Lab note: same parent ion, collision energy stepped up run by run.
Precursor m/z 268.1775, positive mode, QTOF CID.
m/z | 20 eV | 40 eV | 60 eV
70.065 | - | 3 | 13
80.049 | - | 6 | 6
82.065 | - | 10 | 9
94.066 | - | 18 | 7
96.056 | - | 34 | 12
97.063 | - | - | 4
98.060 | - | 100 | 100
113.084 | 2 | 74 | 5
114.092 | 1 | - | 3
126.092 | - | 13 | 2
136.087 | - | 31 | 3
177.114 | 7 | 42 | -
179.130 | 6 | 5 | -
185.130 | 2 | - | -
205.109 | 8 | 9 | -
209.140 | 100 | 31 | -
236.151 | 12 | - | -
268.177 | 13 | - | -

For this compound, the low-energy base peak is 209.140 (C10H17N4O+) and the high-energy base peak is 98.060 (C5H8NO+).
{"adduct": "[M+H]+", "fragments": "236.151 C11H18N5O+; 209.140 C10H17N4O+; 177.114 C9H13N4+; 136.087 C7H10N3+; 126.092 C7H12NO+; 113.084 C4H9N4+; 98.060 C5H8NO+; 96.056 C4H6N3+", "formula": "C12H21N5O2", "smiles": "C(c1nc(C)n[nH]1)N1CCCC1(COC)C(=O)NC", "name": "2-(methoxymethyl)-N-methyl-1-[(3-methyl-1H-1,2,4-triazol-5-yl)methyl]pyrrolidine-2-carboxamide"}
